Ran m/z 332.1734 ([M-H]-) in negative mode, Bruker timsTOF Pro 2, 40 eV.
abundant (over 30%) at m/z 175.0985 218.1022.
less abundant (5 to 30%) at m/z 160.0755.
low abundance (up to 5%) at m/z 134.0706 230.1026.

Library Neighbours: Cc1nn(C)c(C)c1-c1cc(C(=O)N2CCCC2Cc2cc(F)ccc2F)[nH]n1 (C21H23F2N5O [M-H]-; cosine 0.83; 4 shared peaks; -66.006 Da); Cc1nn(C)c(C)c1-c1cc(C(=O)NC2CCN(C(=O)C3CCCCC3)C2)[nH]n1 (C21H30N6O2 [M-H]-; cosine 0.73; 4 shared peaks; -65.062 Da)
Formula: C16H23N5O3
Smiles: C(CNC(=O)c1cc(-c2c(C)nn(C)c2C)n[nH]1)C(=O)OC(C)C
Name: propan-2-yl 3-({1',3',5'-trimethyl-1H,1'H-[3,4'-bipyrazol]-5-yl}formamido)propanoate
